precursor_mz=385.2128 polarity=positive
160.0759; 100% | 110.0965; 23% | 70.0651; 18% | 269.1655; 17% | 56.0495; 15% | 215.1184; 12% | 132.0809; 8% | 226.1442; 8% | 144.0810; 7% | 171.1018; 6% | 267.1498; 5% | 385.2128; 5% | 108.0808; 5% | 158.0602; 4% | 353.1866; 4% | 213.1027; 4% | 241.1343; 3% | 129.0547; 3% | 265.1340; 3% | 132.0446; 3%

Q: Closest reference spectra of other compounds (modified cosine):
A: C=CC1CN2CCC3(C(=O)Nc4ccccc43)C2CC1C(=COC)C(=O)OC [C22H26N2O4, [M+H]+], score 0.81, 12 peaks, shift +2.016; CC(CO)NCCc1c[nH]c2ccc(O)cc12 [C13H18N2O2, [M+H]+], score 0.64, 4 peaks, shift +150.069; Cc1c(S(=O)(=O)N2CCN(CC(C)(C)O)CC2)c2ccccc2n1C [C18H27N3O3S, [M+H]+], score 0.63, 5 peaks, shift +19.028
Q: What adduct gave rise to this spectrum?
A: [M+H]+
Q: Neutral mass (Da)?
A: 384.2049
Q: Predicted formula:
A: C22H28N2O4
Q: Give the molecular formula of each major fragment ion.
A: 269.1655 C17H21N2O+, 226.1442 C12H20NO3+, 215.1184 C13H15N2O+, 160.0759 C10H10NO+, 132.0809 C9H10N+, 110.0965 C7H12N+, 70.0651 C4H8N+, 56.0495 C3H6N+
Q: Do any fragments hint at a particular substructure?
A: 70.0651 = pyrrolinium (proline/pyrrolidine immonium)
Q: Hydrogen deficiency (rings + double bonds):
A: 10
Q: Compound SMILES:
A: CCC1CN2CCC3(C(=O)Nc4ccccc43)C2CC1C(=COC)C(=O)OC
Q: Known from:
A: Uncaria rhynchophylla, Uncaria tomentosa, Uncaria attenuata, among others
Q: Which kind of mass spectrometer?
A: Orbitrap ID-X
Q: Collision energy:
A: 45% (normalized)
